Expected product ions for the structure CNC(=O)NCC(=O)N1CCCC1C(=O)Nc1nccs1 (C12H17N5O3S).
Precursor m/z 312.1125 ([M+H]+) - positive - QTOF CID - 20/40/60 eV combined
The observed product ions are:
peakList <- data.frame(mz = c(70.065, 101.017, 127.087, 153.067, 155.082, 198.070, 255.092, 281.071),
  intensity = c(19, 100, 11, 15, 19, 40, 18, 17),
  ann = c("C4H8N+", "C3H5N2S+", "C6H11N2O+", "C7H9N2O2+", "C7H11N2O2+", "C8H12N3OS+", "C10H15N4O2S+", "C11H13N4O3S+"))
